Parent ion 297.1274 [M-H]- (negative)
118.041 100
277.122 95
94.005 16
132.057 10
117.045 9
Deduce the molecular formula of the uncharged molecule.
C15H15FN6
Which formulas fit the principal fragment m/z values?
277.122 C15H13N6-; 132.057 C7H6N3-; 118.041 C6H4N3-
Identified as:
6-({[(2S,4S)-4-fluoro-1-(pyridazin-3-yl)pyrrolidin-2-yl]methyl}amino)pyridine-3-carbonitrile
Structure, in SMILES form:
N#Cc1ccc(NCC2CC(F)CN2c2cccnn2)nc1
Instrument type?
Bruker timsTOF Pro 2
Energy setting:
20/40/60 eV combined
CCS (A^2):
180.9
